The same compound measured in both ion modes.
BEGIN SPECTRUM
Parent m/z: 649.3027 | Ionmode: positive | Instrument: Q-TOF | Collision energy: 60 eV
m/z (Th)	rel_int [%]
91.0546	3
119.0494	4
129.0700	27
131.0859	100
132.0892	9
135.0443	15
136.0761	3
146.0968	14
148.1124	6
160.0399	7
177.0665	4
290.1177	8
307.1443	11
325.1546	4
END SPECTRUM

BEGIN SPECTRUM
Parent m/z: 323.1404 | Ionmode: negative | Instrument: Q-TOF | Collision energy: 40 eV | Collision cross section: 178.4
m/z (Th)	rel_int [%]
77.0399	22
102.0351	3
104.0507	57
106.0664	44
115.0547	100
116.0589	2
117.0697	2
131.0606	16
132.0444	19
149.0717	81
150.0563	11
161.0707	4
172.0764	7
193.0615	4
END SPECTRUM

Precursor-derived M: 324.1477 from 649.3027 as [2M+H]+, 324.1477 from 323.1404 as [M-H]-.
MolecularFormula:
C19H20N2O3
Which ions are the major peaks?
from the [M-H]- precursor, 149.0717 C8H9N2O-; 115.0547 C9H7-; 106.0664 C7H8N-; 104.0507 C7H6N-; 77.0399 C6H5-
Structure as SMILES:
O=C(NCc1cccc(C(=O)O)c1)NCC1CCc2ccccc21
